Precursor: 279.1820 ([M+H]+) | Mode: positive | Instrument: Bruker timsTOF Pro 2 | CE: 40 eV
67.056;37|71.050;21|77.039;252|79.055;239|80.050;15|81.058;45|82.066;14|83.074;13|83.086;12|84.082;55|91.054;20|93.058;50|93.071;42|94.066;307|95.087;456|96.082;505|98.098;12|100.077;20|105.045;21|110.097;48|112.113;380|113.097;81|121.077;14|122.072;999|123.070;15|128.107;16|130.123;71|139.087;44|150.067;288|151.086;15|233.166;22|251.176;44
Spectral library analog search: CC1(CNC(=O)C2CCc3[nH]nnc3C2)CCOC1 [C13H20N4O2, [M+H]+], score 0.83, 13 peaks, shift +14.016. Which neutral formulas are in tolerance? C14H22N4O2 (+1.6 ppm), C14H30OS2 (+3.3 ppm), C12H27N2O3P (-4.3 ppm); 7 CHNOPSFCl formulas within 10 ppm. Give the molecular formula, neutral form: C14H22N4O2. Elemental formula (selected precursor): C14H23N4O2+. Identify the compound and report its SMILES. CCC1(CO)CCCN1C(=O)C1CCc2[nH]nnc2C1.
